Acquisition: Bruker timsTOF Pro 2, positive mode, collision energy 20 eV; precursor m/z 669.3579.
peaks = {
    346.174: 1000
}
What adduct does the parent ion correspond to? [2M+Na]+
Formula: C16H25N3O4
Fragment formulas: 346.174 C16H25N3NaO4+
Determine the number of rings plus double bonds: 6
